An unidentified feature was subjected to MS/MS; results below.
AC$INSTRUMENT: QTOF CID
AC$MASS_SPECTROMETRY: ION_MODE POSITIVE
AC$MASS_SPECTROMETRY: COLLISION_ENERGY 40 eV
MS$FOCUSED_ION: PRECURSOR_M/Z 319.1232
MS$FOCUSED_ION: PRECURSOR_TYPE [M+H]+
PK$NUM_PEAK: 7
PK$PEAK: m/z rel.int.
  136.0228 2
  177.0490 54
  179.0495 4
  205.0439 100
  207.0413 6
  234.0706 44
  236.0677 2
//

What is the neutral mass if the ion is [M+H]+? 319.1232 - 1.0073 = 318.1159 Da.
formula_candidates=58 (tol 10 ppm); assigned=C15H18N4O2S; error=+2.8 ppm; rdbe=9
Fragment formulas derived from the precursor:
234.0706 C11H12N3OS+, loss of C4H7NO
205.0439 C10H9N2OS+, loss of C5H10N2O
177.0490 C9H9N2S+, loss of C6H10N2O2
These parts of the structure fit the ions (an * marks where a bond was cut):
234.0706 *CNC(=O)c1sc2nc(C)nc(C)c2c1C
205.0439 *C(=O)c1sc2nc(C)nc(C)c2c1C
177.0490 *c1sc2nc(C)nc(C)c2c1C
Solution: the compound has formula C15H18N4O2S and SMILES Cc1nc(C)c2c(C)c(C(=O)NCC(=O)NC3CC3)sc2n1.
